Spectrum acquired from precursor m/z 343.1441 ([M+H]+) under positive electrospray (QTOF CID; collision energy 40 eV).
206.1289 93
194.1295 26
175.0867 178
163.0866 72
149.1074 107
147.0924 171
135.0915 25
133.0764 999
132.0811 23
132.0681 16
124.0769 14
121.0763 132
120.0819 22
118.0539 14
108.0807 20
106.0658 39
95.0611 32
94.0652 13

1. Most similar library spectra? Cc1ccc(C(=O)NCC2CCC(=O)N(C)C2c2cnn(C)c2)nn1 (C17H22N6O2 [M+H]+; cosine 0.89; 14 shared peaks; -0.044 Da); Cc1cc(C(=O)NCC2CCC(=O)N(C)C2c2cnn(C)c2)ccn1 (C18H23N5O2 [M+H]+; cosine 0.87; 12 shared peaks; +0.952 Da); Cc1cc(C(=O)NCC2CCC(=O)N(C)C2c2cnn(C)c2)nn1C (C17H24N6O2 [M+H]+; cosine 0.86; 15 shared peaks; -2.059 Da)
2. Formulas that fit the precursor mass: C14H22N4O4S (+1.9 ppm), C16H23ClN2O4 (+6.4 ppm), C15H23N2O5P (+6.9 ppm); 65 CHNOPSFCl formulas within 10 ppm
3. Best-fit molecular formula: C14H22N4O4S
4. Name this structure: N-{[(2S,3R)-1-methyl-2-(1-methyl-1H-pyrazol-4-yl)-6-oxopiperidin-3-yl]methyl}oxetane-3-sulfonamide
5. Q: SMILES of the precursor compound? CN1C(=O)CCC(CNS(=O)(=O)C2COC2)C1c1cnn(C)c1
